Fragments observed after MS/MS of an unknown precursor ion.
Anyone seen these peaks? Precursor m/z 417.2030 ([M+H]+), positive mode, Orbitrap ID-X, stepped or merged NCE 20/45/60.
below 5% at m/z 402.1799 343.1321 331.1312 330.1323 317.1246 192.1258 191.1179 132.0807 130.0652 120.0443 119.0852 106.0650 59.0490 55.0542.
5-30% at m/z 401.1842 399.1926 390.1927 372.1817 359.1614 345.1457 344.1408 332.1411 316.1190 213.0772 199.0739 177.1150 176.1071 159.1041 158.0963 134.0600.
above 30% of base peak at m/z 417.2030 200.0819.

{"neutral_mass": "416.1961", "precursor_ion": "C23H25N6O2+", "fragments": "399.1926 C23H23N6O+, 390.1927 C22H24N5O2+, 359.1614 C20H19N6O+, 213.0772 C11H9N4O+, 177.1150 C11H15NO+, 176.1071 C11H14NO+, 158.0963 C11H12N+, 134.0600 C8H8NO+", "neutral_losses": "H2O (water) to 399.1926, CHN (hydrogen cyanide) to 390.1927", "formula": "C23H24N6O2", "rdbe": "15", "class": "Piperidines / Phenylpiperidines", "groups": "lactam; alcohol; aniline nitrogen; benzene ring; piperidine; pyrimidine", "smiles": "CN1c2ccccc2C(=O)Nc2cnc(Nc3ccc(N4CCC(O)CC4)cc3)nc21", "name": "XMD16-5"}
